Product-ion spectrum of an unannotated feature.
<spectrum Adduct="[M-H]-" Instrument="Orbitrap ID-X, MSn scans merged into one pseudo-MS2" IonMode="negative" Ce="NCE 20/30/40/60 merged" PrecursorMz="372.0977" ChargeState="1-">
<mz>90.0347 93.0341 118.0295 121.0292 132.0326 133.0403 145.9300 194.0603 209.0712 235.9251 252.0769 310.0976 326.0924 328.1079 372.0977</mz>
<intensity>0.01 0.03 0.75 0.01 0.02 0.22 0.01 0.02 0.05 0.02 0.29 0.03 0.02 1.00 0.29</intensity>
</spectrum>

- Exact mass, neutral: 373.1063
- Precursor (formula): C21H14N3O4-
- Fragment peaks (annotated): 328.1079 C20H14N3O2-, 252.0769 C14H10N3O2-, 93.0341 C6H5O-
- Ion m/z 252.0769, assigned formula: C14H10N3O2-
- Annotated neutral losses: CO2 (carbon dioxide) to 328.1079
- Candidate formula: C21H15N3O4
- Degrees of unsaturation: 16
- Which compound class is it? Azoles / Triazoles
- Annotated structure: c1cc(C(=O)O)ccc1-n1nc(-c2ccccc2O)nc1-c1ccccc1O
- Common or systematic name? Deferasirox
